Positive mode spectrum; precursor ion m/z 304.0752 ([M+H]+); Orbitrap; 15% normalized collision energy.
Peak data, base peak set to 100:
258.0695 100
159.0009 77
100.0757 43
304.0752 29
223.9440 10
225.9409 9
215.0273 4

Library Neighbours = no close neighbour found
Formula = C13H15ClFNO4
Neutral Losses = CH2O2 (formic acid (or H2O + CO)) to 258.0695
Groups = carboxylic acid, amide, benzene ring, aryl fluoride, aryl chloride
Smiles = CN(CCCC(=O)O)C(=O)COc1ccc(F)cc1Cl
